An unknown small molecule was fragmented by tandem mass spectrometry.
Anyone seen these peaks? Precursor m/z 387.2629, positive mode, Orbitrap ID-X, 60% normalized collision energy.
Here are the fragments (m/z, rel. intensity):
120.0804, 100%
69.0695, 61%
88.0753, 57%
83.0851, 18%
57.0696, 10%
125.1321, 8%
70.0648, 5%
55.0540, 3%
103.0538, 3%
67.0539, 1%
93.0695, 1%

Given [M+H]+, one obtains M = 387.2629 - 1.0073 = 386.2556 Da.
Elemental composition C23H34N2O3 (-3.4 ppm, RDBE 8), picked from 16 formulas within 5 ppm.
Taking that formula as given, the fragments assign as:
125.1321 C9H17+, loss of C14H18N2O3
120.0804 C8H10N+, loss of C15H25NO3; phenylalanine immonium
88.0753 C4H10NO+, loss of C19H25NO2
83.0851 C6H11+, loss of C17H24N2O3
70.0648 C4H8N+, loss of C19H27NO3
69.0695 C5H9+, loss of C18H26N2O3
57.0696 C4H9+, loss of C19H26N2O3; butyl cation
55.0540 C4H7+, loss of C19H28N2O3
Everything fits C1(C(C)C)CCC(C(=O)NC(Cc2ccccc2)C(=O)N2CCOCC2)CC1, a C23H34N2O3 molecule.
